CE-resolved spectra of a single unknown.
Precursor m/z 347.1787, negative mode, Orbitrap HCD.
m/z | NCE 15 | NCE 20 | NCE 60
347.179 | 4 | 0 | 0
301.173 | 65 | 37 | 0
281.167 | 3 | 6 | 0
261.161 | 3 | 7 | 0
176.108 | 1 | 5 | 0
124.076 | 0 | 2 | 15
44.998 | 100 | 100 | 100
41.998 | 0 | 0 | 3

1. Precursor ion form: [M+HCOO]-
2. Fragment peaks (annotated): 301.173 C15H23F2N2O2-, 124.076 C7H10NO-
3. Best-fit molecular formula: C15H24F2N2O2
4. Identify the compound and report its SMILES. CC(C)NC(=O)C1CCCC(NC(=O)C2C(C)C2(F)F)C1
